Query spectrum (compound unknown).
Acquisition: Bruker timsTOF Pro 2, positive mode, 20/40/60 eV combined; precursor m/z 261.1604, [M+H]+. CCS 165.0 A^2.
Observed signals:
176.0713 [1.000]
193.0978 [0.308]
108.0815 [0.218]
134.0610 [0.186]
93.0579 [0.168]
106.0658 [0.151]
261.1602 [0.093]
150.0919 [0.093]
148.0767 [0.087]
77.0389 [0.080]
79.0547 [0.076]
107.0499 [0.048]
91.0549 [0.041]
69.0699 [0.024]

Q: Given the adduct [M+H]+, what is the neutral mass? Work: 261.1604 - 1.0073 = 260.1531 Da.
Got 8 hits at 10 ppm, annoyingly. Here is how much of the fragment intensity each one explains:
C15H20N2O2 +2.5 ppm, 83%
C10H21ClN6 +5.8 ppm, 71%
C8H17FN8O +8.4 ppm, 39%
C15H20N2O2 is favoured by the fragmentation data (+2.5 ppm; RDBE 7).
Assign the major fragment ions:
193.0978 C10H13N2O2+, loss of C5H8
176.0713 C10H10NO2+, loss of C5H11N
150.0919 C9H12NO+, loss of C6H9NO
134.0610 C8H8NO+, loss of C7H13NO
108.0815 C7H10N+, loss of C8H11NO2
106.0658 C7H8N+, loss of C8H13NO2
93.0579 C6H7N+, loss of C9H14NO2
Each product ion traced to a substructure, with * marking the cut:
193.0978 *NC(=O)c1cccc(NC(C)=O)c1C
176.0713 *C(=O)c1cccc(NC(C)=O)c1C
150.0919 *c1cccc(NC(C)=O)c1C
108.0815 *Nc1cccc(*)c1C
Assigned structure CC(=O)Nc1cccc(C(=O)NC2(C)CCC2)c1C; molecular formula C15H20N2O2.
